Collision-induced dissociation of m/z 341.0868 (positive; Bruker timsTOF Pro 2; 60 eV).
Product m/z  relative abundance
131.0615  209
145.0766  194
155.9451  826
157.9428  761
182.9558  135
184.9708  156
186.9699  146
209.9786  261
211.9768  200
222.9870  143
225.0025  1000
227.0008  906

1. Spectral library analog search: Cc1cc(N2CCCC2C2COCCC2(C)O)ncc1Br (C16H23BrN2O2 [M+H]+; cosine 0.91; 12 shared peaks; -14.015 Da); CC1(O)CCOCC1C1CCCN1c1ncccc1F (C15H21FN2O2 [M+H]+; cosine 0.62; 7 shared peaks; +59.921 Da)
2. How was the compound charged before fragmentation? [M+H]+
3. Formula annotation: C15H21BrN2O2
4. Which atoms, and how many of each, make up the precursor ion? C15H22BrN2O2+
5. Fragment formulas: 225.0025 C9H10BrN2+; 209.9786 C8H7BrN2+; 155.9451 C5H3BrN+
6. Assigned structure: CC1(O)CCOCC1C1CCCN1c1ccc(Br)cn1
7. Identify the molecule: 3-[1-(5-bromopyridin-2-yl)pyrrolidin-2-yl]-4-methyloxan-4-ol
